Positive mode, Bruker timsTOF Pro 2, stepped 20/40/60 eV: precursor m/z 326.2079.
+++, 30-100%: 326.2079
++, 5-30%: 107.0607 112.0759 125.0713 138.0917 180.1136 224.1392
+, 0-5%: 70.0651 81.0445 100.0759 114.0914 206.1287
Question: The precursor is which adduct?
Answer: [M+H]+
Question: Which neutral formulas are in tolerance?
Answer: C16H27N3O4 (+1.4 ppm), C13H28FN3O5 (-2.1 ppm), C17H23N7 (-2.7 ppm), C14H32FN3S2 (-4.8 ppm); 23 CHNOPSFCl formulas within 10 ppm
Question: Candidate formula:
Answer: C16H27N3O4
Question: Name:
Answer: 1-[(oxolan-2-yl)methoxy]-3-{2-[(1H-pyrazol-1-yl)methyl]morpholin-4-yl}propan-2-ol
Question: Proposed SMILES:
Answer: OC(COCC1CCCO1)CN1CCOC(Cn2cccn2)C1
